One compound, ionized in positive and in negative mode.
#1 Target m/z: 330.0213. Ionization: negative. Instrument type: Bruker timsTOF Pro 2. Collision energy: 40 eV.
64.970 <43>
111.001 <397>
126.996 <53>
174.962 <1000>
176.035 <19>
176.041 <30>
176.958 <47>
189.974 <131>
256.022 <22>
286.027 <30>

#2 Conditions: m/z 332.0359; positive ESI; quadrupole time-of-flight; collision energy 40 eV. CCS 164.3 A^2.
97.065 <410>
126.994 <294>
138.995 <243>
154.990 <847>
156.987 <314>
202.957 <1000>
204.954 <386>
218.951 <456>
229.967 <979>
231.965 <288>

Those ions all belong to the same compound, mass 331.0286 from 330.0213 as [M-H]-; 331.0286 from 332.0359 as [M+H]+.
{"formula": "C13H14ClNO5S", "fragments": "from the [M+H]+ precursor, 229.967 C8H5ClNO3S+; 218.951 C7H4ClO4S+; 202.957 C7H4ClO3S+; 154.990 C7H4ClO2+; 97.065 C6H9O+", "smiles": "O=C(O)c1ccc(Cl)cc1S(=O)(=O)N1CC2COCC2C1"}
